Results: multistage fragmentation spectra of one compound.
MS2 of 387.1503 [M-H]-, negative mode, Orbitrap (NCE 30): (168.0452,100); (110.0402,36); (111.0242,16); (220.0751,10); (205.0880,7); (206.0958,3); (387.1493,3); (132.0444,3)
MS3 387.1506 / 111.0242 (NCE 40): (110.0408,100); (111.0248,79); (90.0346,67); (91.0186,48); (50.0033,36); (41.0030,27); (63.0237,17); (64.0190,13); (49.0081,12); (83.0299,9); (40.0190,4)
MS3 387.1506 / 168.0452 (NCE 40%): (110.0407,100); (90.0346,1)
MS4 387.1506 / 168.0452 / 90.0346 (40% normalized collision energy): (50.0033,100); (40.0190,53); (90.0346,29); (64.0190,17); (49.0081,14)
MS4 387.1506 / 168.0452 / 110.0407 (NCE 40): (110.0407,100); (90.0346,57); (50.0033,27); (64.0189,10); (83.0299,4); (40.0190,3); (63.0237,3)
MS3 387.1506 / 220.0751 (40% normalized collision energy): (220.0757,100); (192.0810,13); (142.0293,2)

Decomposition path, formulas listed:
C24H20FN2O2-, minus C15H17FN2O2 gives C9H3-
C24H20FN2O2-, minus C13H14FNO gives C11H6NO-
formula	C24H21FN2O2
smiles	O=C(COc1ccc(F)cc1)NCC(c1ccccc1)c1c[nH]c2ccccc12
